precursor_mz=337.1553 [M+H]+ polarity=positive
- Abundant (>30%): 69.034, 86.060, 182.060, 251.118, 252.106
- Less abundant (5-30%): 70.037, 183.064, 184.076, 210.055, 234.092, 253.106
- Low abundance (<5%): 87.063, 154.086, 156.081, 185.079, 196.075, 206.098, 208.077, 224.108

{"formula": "C20H20N2O3", "precursor_ion": "C20H21N2O3+", "fragments": "251.118 C16H15N2O+, 234.092 C16H12NO+, 210.055 C13H8NO2+, 184.076 C12H10NO+, 182.060 C12H8NO+, 156.081 C11H10N+, 86.060 C4H8NO+, 69.034 C4H5O+", "smiles": "O=C(CCCNC(=O)C1CC1)Nc1ccc2c(c1)oc1ccccc12", "instrument": "Bruker timsTOF Pro 2", "collision_energy": "40 eV", "ccs": "189.2"}
